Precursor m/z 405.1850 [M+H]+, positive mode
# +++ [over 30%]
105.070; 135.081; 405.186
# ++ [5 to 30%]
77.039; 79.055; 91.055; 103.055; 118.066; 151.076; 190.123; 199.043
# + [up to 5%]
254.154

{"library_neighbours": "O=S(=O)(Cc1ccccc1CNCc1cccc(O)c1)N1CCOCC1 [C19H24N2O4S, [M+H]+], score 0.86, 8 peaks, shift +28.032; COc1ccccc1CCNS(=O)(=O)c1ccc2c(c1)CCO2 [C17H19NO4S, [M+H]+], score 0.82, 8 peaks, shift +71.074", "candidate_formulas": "C11H24ClF3N10O (+0.5 ppm), C21H28N2O4S (+1.8 ppm), C11H29FN8O3S2 (-2.7 ppm); 124 CHNOPSFCl formulas within 10 ppm", "formula": "C21H28N2O4S", "fragments": "190.123 C12H16NO+, 135.081 C9H11O+, 105.070 C8H9+", "smiles": "COc1cc(C)c(S(=O)(=O)NCc2ccccc2CN2CCC(O)C2)c(C)c1", "name": "N-({2-[(3-hydroxypyrrolidin-1-yl)methyl]phenyl}methyl)-4-methoxy-2,6-dimethylbenzene-1-sulfonamide", "instrument": "Bruker timsTOF Pro 2", "collision_energy": "20/40/60 eV combined", "ccs": "193.8"}
